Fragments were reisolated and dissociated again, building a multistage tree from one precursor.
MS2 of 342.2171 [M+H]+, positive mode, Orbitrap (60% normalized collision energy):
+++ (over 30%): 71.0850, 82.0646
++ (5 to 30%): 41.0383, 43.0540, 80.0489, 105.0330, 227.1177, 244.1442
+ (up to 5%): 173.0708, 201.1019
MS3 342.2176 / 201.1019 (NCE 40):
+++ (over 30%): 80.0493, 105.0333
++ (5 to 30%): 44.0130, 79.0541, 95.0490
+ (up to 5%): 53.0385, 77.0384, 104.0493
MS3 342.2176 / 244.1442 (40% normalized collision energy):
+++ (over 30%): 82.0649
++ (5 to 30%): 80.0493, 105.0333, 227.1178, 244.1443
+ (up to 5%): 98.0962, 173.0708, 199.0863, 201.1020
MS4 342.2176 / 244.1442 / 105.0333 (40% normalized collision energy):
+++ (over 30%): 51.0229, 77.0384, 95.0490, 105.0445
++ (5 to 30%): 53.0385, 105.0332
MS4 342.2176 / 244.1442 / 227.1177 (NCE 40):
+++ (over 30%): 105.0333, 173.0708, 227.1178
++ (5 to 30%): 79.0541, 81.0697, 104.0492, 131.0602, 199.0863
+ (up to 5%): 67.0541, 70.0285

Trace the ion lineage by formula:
C20H28N3O2+, minus C8H15NO gives C12H13N2O+
C20H28N3O2+, minus C6H10O gives C14H18N3O+, minus C7H13N3 gives C7H5O+
C20H28N3O2+, minus C6H10O gives C14H18N3O+, minus H3N gives C14H15N2O+
{"formula": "C20H27N3O2", "smiles": "CCC(CC)C(=O)N1CCC(Cc2nnc(-c3ccccc3)o2)CC1"}
